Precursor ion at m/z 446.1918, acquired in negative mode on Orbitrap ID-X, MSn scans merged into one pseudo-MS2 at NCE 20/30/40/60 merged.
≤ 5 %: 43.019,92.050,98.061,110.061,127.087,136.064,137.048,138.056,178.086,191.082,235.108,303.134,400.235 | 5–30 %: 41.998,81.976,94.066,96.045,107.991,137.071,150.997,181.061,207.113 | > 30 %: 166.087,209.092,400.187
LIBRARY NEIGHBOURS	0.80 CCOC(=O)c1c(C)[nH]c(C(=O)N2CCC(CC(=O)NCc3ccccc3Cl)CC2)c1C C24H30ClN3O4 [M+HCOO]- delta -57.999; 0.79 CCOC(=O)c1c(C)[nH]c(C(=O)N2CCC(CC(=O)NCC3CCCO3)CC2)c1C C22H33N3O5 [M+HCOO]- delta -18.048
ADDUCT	[M+HCOO]-
CANDIDATE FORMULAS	C11H25F2N9O5 (-2.7 ppm), C21H27N3O5 (-3.7 ppm), C23H29FNO2P (+4.0 ppm); 43 CHNOPSFCl formulas within 5 ppm
FORMULA	C21H27N3O5
FRAGMENTS	400.187 C21H26N3O5-, 209.092 C10H13N2O3-, 207.113 C11H15N2O2-, 181.061 C8H9N2O3-, 166.087 C9H12NO2-, 137.071 C7H9N2O-, 96.045 C5H6NO-, 41.998 CNO-
NEUTRAL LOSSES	CH2O2 (formic acid from the adduct) to 400.187
DIAGNOSTIC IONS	41.998 = cyanate
SMILES	CCOC(=O)c1c(C)[nH]c(C(=O)N2CCCC(C(=O)NCc3ccco3)C2)c1C
NAME	ETHYL 5-(3-{[(FURAN-2-YL)METHYL]CARBAMOYL}PIPERIDINE-1-CARBONYL)-2,4-DIMETHYL-1H-PYRROLE-3-CARBOXYLATE
